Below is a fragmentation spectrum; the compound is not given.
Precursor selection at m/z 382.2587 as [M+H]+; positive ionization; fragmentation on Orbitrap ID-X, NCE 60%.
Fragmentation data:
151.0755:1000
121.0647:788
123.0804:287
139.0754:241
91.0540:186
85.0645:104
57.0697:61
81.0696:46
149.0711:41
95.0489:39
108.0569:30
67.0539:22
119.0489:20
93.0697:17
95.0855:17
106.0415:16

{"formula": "C21H35NO5", "smiles": "COc1ccc(OC)c(COCC(O)CN2C(C)(C)CC(O)CC2(C)C)c1"}
